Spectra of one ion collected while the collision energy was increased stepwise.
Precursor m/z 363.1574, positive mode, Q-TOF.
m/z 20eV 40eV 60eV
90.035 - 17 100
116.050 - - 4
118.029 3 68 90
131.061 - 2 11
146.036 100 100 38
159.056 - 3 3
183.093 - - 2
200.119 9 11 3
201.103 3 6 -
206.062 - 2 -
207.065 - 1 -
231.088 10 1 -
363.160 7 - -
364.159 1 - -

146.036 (C7H4N3O+) rules the low-energy spectrum, and 90.035 (C6H4N+) rules the high-energy one.
1. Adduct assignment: [M+H]+
2. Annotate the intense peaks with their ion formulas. 231.088 C11H11N4O2+; 200.119 C12H14N3+; 146.036 C7H4N3O+; 131.061 C8H7N2+; 118.029 C7H4NO+; 90.035 C6H4N+
3. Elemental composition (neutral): C19H18N6O2
4. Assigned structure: N#CCc1ccc(NC(=O)CCCNC(=O)c2ccc3[nH]nnc3c2)cc1
